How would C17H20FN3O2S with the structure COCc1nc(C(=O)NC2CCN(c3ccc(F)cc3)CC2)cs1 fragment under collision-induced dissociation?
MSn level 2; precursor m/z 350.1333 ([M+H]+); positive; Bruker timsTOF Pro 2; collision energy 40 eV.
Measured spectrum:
122.0408 10
124.0565 20
136.0560 4
141.0123 2
150.0722 21
155.0280 3
156.0124 11
163.0799 4
176.0879 14
178.1035 100
Ion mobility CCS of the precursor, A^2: 184.6
